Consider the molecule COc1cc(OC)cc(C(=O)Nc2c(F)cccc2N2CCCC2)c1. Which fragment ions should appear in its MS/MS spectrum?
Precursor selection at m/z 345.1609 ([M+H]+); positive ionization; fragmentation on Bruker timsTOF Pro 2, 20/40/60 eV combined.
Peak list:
77.039 153
79.018 36
92.026 50
94.042 46
107.013 91
107.050 101
109.065 47
122.037 466
137.060 418
165.055 999
179.099 67
345.162 606
Collision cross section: 182.6
